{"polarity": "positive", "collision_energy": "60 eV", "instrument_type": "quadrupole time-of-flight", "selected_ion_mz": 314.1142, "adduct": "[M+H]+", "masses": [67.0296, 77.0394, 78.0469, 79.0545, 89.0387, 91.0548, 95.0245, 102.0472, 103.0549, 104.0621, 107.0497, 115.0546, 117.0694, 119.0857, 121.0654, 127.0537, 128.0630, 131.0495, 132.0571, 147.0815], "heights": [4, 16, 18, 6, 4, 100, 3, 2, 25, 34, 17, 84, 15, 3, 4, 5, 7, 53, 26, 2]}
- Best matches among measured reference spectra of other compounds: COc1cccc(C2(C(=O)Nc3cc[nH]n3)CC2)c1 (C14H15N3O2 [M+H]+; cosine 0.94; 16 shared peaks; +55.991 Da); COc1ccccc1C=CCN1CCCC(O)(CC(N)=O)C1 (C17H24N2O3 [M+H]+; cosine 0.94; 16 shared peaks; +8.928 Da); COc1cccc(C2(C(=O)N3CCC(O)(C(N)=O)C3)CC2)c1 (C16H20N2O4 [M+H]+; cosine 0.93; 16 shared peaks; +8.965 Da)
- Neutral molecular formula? C16H15N3O4
- Precursor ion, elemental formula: C16H16N3O4+
- Annotate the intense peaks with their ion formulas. 132.0571 C7H6N3+, 131.0495 C9H7O+, 115.0546 C9H7+, 104.0621 C8H8+, 91.0548 C7H7+
- Rings/DBs: 11
- Putative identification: 5-{[1-(4-methoxyphenyl)cyclopropyl]carbamoyl}pyrazine-2-carboxylic acid
- SMILES: COc1ccc(C2(NC(=O)c3cnc(C(=O)O)cn3)CC2)cc1
